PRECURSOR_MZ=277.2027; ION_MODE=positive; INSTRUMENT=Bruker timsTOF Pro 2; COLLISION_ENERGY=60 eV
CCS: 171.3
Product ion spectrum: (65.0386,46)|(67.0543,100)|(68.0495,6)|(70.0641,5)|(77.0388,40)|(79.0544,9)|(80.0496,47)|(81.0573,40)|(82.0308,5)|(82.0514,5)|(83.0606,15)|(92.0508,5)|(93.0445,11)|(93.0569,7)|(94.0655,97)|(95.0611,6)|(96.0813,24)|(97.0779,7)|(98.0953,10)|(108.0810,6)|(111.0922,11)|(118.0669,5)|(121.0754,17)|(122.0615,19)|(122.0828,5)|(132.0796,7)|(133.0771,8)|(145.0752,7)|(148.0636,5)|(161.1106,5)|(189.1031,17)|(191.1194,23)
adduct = [M+H]+
formula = C15H24N4O
rdbe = 6
smiles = Cc1ncc(C(=O)N2CC(C)NC(C)C2)c(C(C)C)n1
